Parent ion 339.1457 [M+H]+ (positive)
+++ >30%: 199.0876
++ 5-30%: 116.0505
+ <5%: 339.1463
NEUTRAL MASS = 338.1379
CANDIDATE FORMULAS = C18H18N4O3 (+1.6 ppm), C15H22ClF3N2O (+3.4 ppm), C13H19ClN8O (+4.1 ppm), C13H27ClN4S2 (+5.5 ppm), C17H22O7 (+5.5 ppm); 54 CHNOPSFCl formulas within 10 ppm
FORMULA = C18H18N4O3
PRECURSOR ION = C18H19N4O3+
FRAGMENTS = 199.0876 C12H11N2O+, 116.0505 C8H6N+
SMILES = N#Cc1cccc(CN2C(=O)CCC2c2nc(C3CCOC3)no2)c1
INSTRUMENT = Bruker timsTOF Pro 2
COLLISION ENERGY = 20 eV
CCS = 172.8
